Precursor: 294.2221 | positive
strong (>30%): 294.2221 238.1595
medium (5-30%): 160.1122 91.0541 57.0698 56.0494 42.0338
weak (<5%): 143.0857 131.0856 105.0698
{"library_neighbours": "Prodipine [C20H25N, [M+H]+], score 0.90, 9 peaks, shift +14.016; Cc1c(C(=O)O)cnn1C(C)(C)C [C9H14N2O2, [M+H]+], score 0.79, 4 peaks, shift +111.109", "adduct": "[M+H]+", "neutral_mass": "293.2143", "formula": "C21H27N", "diagnostic_ions": "57.0698 = butyl cation", "smiles": "CC(C)(C)N1CCC(c2ccccc2)(c2ccccc2)CC1", "name": "Budipine", "instrument": "Orbitrap ID-X", "collision_energy": "merged NCE 15/20/30/60"}
